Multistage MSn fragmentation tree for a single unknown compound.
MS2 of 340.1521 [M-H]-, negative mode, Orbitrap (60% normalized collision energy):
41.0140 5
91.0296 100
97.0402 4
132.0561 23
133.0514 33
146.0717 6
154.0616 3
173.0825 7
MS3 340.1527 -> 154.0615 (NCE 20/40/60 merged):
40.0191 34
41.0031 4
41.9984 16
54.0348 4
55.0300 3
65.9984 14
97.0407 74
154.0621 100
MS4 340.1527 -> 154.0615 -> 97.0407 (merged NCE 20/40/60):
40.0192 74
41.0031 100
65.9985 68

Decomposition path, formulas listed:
C16H18N7O2- -(C10H10N4)-> C6H8N3O2- -(C2H3NO)-> C4H5N2O-
formula	C16H19N7O2
smiles	c1(=O)cc(N2CCC(Nc3ncnn4cccc34)C2)n(C)c(=O)n1C
